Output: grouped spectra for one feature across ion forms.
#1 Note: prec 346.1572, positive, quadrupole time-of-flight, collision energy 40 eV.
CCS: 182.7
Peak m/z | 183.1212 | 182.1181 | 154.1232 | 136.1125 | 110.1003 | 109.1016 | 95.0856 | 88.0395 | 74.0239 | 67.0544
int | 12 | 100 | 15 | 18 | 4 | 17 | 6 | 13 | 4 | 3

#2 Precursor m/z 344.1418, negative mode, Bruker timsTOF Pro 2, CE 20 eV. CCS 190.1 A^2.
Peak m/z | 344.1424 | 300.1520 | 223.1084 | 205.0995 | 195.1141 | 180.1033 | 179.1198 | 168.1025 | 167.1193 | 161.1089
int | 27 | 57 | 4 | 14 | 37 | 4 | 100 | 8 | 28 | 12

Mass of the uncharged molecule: 345.1499 from 346.1572 as [M+H]+, 345.1491 from 344.1418 as [M-H]-.
Which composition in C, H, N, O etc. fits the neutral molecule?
C18H20FN3O3
Main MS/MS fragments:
from the [M-H]- precursor, 300.1520 C17H19FN3O-, 180.1033 C10H14NO2-, 168.1025 C9H14NO2-
SMILES:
c1(F)ccc(-c2noc(CN3C(C(=O)O)CC4CCCCC43)n2)cc1
